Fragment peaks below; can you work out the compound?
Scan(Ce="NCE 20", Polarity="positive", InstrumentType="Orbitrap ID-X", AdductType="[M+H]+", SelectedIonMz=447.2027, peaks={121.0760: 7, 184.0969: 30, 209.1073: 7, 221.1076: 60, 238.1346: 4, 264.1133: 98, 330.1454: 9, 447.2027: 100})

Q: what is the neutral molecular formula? C25H26N4O4
Known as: 1-[2-(1H-INDOL-3-YL)-2-(PYRIDIN-3-YL)ETHYL]-3-(3,4,5-TRIMETHOXYPHENYL)UREA
Molecular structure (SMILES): COc1cc(NC(=O)NCC(c2cccnc2)c2c[nH]c3ccccc23)cc(OC)c1OC
